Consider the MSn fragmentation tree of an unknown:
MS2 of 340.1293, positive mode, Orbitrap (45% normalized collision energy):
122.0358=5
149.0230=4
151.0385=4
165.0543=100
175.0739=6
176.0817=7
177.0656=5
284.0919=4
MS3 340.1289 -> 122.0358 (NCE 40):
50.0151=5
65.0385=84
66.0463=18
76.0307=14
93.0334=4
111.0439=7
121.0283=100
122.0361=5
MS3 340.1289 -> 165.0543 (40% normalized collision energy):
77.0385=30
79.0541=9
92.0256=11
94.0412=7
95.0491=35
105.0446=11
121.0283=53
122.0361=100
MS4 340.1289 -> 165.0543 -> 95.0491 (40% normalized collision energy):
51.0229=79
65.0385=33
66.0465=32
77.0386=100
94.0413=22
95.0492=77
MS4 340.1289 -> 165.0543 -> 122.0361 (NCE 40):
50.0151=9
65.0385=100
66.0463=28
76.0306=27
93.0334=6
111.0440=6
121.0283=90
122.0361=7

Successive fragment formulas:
C18H18N3O4+ -(C9H9N3O)-> C9H9O3+ -(C3H2O2)-> C6H7O+
C18H18N3O4+ -(C9H9N3O)-> C9H9O3+ -(C2H3O)-> C7H6O2+
{"adduct": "[M+H]+", "formula": "C18H17N3O4", "smiles": "COc1cccc(C(=O)Nc2ccc(-c3nnc(C)o3)cc2)c1OC"}
